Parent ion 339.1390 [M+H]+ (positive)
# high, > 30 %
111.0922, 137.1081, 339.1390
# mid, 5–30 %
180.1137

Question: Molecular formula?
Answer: C16H20ClFN4O
Question: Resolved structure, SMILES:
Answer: Cc1nn(C)c(C)c1C(C)NC(=O)NCc1ccc(F)c(Cl)c1
Question: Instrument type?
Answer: Bruker timsTOF Pro 2
Question: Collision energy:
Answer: 20 eV
Question: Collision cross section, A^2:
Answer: 170.8
